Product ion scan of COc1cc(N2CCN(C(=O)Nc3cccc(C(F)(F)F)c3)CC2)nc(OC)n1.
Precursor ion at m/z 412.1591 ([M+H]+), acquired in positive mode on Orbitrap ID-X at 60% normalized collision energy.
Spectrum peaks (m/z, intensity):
0-5%: 97.0759 / 142.0610 / 155.0688
5-30%: 70.0650 / 136.0868 / 139.0501 / 156.0766 / 167.0690 / 168.0768 / 208.1082
30-100%: 182.0925 / 225.1348
